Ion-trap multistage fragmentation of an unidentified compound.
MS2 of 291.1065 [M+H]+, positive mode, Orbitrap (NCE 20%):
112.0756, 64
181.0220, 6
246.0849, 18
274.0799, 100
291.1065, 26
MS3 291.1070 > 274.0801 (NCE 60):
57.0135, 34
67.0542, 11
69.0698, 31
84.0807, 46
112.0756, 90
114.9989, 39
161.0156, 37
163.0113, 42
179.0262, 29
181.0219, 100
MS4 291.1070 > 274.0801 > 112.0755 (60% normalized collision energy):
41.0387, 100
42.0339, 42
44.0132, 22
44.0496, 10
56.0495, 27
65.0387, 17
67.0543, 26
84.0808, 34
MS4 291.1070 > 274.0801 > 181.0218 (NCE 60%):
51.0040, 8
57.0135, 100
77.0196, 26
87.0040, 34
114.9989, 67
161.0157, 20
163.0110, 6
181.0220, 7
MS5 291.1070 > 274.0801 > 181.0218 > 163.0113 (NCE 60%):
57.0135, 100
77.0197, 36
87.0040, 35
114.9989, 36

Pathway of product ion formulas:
C11H14F3N4O2+ -(H3N)-> C11H11F3N3O2+ -(C5HF3N2O)-> C6H10NO+
1. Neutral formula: C11H13F3N4O2
2. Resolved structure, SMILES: NC(=O)C1CCCN(C(=O)c2cc(C(F)(F)F)[nH]n2)C1
